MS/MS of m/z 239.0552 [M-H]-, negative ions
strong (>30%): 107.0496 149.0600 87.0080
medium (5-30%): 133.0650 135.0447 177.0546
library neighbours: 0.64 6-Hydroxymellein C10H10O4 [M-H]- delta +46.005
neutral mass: 240.0634
formula: C11H12O6
precursor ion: C11H11O6-
fragments: 177.0546 C10H9O3-; 149.0600 C9H9O2-; 135.0447 C8H7O2-; 133.0650 C9H9O-; 107.0496 C7H7O-; 87.0080 C3H3O3-
class: Phenylpropanoids and polyketides / Phenylpropanoic acids
name: Eucomic acid
smiles: O=C(O)CC(O)(Cc1ccc(O)cc1)C(=O)O
main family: Fabaceae
instrument: Orbitrap ID-X
collision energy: 60% (normalized)
